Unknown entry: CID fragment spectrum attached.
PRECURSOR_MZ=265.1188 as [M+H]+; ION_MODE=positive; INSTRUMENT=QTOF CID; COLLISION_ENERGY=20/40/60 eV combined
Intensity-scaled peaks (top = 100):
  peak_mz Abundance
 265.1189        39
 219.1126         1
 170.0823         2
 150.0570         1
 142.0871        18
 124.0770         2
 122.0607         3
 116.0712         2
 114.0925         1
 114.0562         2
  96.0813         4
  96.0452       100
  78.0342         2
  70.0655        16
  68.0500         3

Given [M+H]+, one obtains M = 265.1188 - 1.0073 = 264.1115 Da.
17 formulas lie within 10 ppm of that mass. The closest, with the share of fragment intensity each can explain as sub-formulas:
C13H16N2O4 +2.0 ppm, 100%
C7H17N6O3P +5.9 ppm, 100%
C11H13FN6O -7.4 ppm, 97%
Candidate C13H16N2O4 preferred (+2.0 ppm, RDBE 7); candidates such as C7H17N6O3P achieve the same coverage only with more heteroatom kinds.
Interpretation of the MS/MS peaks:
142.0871 C7H12NO2+, loss of C6H5NO2
122.0607 C7H8NO+, loss of C6H9NO3
96.0813 C6H10N+, loss of C7H7NO4
96.0452 C5H6NO+, loss of C8H11NO3
70.0655 C4H8N+, loss of C9H9NO4; pyrrolinium (proline/pyrrolidine immonium)
Our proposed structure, CC(Oc1cccnc1)C(=O)N1CCCC1C(=O)O, matches the formula C13H16N2O4.
